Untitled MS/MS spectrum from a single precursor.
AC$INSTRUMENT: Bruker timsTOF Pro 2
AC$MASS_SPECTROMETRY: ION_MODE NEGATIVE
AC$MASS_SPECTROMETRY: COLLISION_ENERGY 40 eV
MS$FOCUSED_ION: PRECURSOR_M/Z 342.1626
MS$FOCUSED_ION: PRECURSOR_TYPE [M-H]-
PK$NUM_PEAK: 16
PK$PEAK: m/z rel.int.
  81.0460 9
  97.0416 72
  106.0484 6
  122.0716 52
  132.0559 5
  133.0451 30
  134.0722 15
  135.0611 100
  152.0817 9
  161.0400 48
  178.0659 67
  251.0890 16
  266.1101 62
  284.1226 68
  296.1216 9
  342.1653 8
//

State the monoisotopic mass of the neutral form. 343.1696. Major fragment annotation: 284.1226 C16H15FN3O-; 178.0659 C13H8N-; 135.0611 C9H8F-. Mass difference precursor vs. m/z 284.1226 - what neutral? C3H6O. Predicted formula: C19H22FN3O2. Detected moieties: amide, benzene ring, imidazole, aryl fluoride. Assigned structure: CCn1ccnc1C1OCCC1NC(=O)C1CC1c1ccc(F)cc1.
